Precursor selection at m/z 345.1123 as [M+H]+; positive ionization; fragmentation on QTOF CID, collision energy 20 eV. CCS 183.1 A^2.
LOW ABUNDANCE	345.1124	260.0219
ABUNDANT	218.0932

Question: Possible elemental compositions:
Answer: C14H17F5O4 (+0.9 ppm), C17H17ClN4O2 (+3.0 ppm), C12H23ClFN2O4P (-5.2 ppm), C11H18F2N2O8 (+5.5 ppm), C20H13FN4O (-6.7 ppm); 90 CHNOPSFCl formulas within 10 ppm
Question: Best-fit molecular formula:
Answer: C17H17ClN4O2
Question: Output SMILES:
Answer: CC1CCN(C(=O)c2nccnc2C(=O)Nc2ccc(Cl)cc2)C1
